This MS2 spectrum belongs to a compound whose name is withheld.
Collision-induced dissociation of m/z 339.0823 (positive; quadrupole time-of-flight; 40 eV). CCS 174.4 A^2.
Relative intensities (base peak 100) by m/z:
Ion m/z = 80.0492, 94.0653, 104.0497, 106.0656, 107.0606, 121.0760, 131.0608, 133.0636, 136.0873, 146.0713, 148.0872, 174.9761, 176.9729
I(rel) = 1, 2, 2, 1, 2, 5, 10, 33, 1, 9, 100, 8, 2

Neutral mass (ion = [M+H]+): 339.0823 - 1.0073 = 338.0750 Da.
Formula: C15H13ClF2N4O, +1.3 ppm, RDBE 10 (one of 111 candidates at 10 ppm).
Explained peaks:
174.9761 C7H2ClF2O+, loss of C8H12N4
148.0872 C8H10N3+, loss of C7H4ClF2NO
146.0713 C8H8N3+, loss of C7H6ClF2NO
131.0608 C8H7N2+, loss of C7H7ClF2N2O
121.0760 C7H9N2+, loss of C8H5ClF2N2O
Annotated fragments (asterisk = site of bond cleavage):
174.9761 *C(=O)c1ccc(F)c(Cl)c1F
146.0713 *c1ccc(C2CCCN2*)nn1
The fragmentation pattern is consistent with Nc1ccc(C2CCCN2C(=O)c2ccc(F)c(Cl)c2F)nn1, formula C15H13ClF2N4O.
